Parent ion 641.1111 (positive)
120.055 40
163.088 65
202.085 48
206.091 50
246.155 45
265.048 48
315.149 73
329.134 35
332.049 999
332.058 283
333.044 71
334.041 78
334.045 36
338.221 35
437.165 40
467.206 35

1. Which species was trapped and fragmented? [2M+Na]+
2. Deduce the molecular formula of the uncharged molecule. C13H15N3O2S2
3. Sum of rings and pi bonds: 8
4. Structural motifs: amide; thiophene; thiazole
5. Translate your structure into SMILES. Cc1nc(-c2ccsc2)sc1C(=O)NC(C)(C)C(N)=O
6. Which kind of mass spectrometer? Bruker timsTOF Pro 2
7. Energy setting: 60 eV
8. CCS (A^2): 244.2
